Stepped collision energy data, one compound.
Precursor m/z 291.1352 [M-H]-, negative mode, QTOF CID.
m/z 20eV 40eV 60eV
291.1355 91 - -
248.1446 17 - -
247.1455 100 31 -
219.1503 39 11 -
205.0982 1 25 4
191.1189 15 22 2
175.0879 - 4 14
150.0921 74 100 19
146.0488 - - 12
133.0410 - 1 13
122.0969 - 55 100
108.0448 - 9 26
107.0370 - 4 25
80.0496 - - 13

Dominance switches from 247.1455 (C14H19N2O2-) to 122.0969 (C8H12N-) across the collision energy range.
{"fragments": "247.1455 C14H19N2O2-, 219.1503 C13H19N2O-, 205.0982 C11H13N2O2-, 191.1189 C11H15N2O-, 175.0879 C10H11N2O-, 150.0921 C9H12NO-, 146.0488 C8H6N2O-, 133.0410 C7H5N2O-", "formula": "C15H20N2O4", "smiles": "CC(C)Cc1cc(C(=O)N2CCCC2C(=O)O)cc(O)n1", "name": "(2S)-1-[2-hydroxy-6-(2-methylpropyl)pyridine-4-carbonyl]pyrrolidine-2-carboxylic acid"}
